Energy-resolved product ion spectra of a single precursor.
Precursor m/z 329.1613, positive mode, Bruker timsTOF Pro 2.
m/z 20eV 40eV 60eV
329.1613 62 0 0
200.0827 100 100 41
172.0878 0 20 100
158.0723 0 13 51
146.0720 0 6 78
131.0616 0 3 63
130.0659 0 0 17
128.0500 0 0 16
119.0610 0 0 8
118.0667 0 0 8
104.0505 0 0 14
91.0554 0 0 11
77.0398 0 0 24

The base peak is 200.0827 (C11H10N3O+) when the collision energy is low and 172.0878 (C10H10N3+) when it is high.
By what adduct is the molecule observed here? [M+H]+. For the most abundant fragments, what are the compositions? 200.0827 C11H10N3O+, 172.0878 C10H10N3+, 158.0723 C9H8N3+, 146.0720 C8H8N3+, 130.0659 C9H8N+, 128.0500 C9H6N+, 104.0505 C7H6N+, 77.0398 C6H5+. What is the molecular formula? C17H20N4O3. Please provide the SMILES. O=C(O)C1CCCN(C(=O)CCc2nncn2-c2ccccc2)C1. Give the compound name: 1-[3-(4-phenyl-4H-1,2,4-triazol-3-yl)propanoyl]piperidine-3-carboxylic acid.
